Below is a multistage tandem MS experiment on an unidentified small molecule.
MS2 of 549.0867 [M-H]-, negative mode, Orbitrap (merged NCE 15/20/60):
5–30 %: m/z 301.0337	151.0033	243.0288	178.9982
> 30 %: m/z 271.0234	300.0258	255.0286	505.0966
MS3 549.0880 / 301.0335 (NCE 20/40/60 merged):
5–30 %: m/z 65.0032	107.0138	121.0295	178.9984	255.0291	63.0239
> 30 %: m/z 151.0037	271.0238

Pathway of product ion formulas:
C24H21O15-, minus C9H12O8 gives C15H9O7-
formula	C24H22O15
class	Phenylpropanoids and polyketides > Flavonoids > Flavonoid glycosides
np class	Shikimates and Phenylpropanoids > Flavonoids > Flavonols
smiles	O=c1c(OC2OC(COC(=O)CC(=O)O)C(O)C(O)C2O)c(-c2ccc(O)c(O)c2)oc2cc(O)cc(O)c12
name	Quercetin 3-O-malonylglucoside
reported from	Morus alba
